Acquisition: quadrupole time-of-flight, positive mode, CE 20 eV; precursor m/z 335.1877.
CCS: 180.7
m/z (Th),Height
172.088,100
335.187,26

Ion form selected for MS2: [M+H]+. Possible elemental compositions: C20H22N4O (+3.2 ppm), C16H28ClFN2O2 (-5.7 ppm), C15H22F4N4 (+7.1 ppm), C19H26O5 (+7.2 ppm), C17H32ClO2P (-7.2 ppm); 30 CHNOPSFCl formulas within 10 ppm. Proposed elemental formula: C20H22N4O. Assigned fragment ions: 172.088 C10H10N3+. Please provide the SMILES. Cc1cc(C)c(NC(=O)CNc2ccccc2-n2cccn2)c(C)c1. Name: 2-{[2-(1H-pyrazol-1-yl)phenyl]amino}-N-(2,4,6-trimethylphenyl)acetamide.
